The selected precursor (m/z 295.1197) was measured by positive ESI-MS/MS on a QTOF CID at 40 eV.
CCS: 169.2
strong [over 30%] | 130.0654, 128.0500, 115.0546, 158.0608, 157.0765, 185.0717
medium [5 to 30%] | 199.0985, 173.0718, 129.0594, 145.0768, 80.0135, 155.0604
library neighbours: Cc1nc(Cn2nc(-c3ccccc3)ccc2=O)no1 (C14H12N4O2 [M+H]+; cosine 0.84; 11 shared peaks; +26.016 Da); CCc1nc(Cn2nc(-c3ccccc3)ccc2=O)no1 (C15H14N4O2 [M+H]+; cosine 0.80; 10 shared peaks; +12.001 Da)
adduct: [M+H]+
neutral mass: 294.1117
candidate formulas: C10H19ClF4N2O (+0.7 ppm), C16H14N4O2 (+2.5 ppm), C12H22O6S (-4.4 ppm), C7H17F3N4O5 (-9.1 ppm), C10H19ClN4O4 (+10.0 ppm); 34 CHNOPSFCl formulas within 10 ppm
formula: C16H14N4O2
fragments: 185.0717 C11H9N2O+; 173.0718 C10H9N2O+; 157.0765 C10H9N2+
smiles: O=c1ccc(-c2ccccc2)nn1Cc1noc(C2CC2)n1
